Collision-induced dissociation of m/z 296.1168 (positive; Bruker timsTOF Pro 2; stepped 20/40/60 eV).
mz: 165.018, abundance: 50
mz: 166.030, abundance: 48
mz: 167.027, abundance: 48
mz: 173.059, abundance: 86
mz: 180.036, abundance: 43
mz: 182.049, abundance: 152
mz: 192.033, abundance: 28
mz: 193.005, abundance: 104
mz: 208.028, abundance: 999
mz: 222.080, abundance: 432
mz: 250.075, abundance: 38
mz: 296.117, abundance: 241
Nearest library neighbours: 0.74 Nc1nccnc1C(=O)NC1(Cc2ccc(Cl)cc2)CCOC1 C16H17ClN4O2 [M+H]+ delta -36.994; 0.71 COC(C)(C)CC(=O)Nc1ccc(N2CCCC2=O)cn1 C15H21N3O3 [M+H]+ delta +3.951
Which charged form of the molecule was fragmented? [M+H]+
Candidate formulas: C11H19ClFN3O3 (-1.3 ppm), C14H18ClN3O2 (+2.6 ppm), C13H18N3O3P (+3.2 ppm), C9H19Cl2N7 (+5.5 ppm), C11H22ClN3O2S (-8.8 ppm); 31 CHNOPSFCl formulas within 10 ppm
What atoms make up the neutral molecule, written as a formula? C14H18ClN3O2
For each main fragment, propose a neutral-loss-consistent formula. 250.075 C12H13ClN3O+; 222.080 C11H13ClN3+; 208.028 C9H7ClN3O+; 182.049 C8H9ClN3+
What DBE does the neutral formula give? 7
Functional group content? amide; benzene ring; imidazole; aryl chloride
What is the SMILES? CCOC(CC)C(=O)Nc1nc2cc(Cl)ccc2n1C
Name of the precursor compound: N-(5-chloro-1-methyl-1H-1,3-benzodiazol-2-yl)-2-ethoxybutanamide
